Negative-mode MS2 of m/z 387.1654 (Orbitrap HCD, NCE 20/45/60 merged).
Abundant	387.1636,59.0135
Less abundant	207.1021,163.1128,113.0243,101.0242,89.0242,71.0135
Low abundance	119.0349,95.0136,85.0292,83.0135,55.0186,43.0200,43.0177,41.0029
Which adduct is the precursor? [M-H]-. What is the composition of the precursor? C18H27O9-. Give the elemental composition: C18H28O9. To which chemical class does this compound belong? Fatty Acyls / Fatty acyl glycosides. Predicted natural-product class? Fatty acids / Fatty acyl glycosides. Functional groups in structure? carboxylic acid; ketone; alcohol; glycoside. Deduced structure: O=C(O)CC1CCC(=O)C1CC=CCCOC1OC(CO)C(O)C(O)C1O. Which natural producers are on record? Solanum tuberosum, Origanum vulgare, Origanum dictamnus, Breynia vitis-idaea and 2 more.
